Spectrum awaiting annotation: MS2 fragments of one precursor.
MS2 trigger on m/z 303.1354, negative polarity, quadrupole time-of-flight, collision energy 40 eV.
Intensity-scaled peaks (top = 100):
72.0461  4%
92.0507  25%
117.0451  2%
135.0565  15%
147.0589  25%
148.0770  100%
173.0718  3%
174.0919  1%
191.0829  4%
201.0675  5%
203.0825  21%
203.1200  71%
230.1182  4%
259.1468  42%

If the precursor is [M-H]-, then M = 303.1354 + 1.0073 = 304.1427 Da.
My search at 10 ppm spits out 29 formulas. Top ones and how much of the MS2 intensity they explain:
C16H20N2O4 +1.2 ppm, 100%
C11H21ClN6O2 +4.0 ppm, 98%
C10H21N6O3P +4.6 ppm, 100%
C9H17FN8O3 +6.3 ppm, 100%
Candidate C16H20N2O4 preferred (+1.2 ppm, RDBE 8); candidates such as C10H21N6O3P achieve the same coverage only with more heteroatom kinds.
Formulas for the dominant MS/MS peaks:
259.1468 C15H19N2O2-, loss of carbon dioxide (CO2)
203.1200 C12H15N2O-, loss of C4H4O3
203.0825 C11H11N2O2-, loss of C5H8O2
148.0770 C9H10NO-, loss of C7H9NO3
147.0589 C8H7N2O-, loss of C8H12O3
135.0565 C7H7N2O-, loss of C9H12O3
92.0507 C6H6N-, loss of C10H13NO4
Likely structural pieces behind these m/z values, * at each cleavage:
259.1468 *C1CN(C(=O)c2cccc(NC(=O)CC)c2)CC1C
203.1200 *Nc1cccc(C(=O)N2CC(*)C(C)C2)c1
148.0770 *c1cccc(NC(=O)CC)c1
92.0507 *Nc1cccc(*)c1
It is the C16H20N2O4 compound drawn as CCC(=O)Nc1cccc(C(=O)N2CC(C)C(C(=O)O)C2)c1.
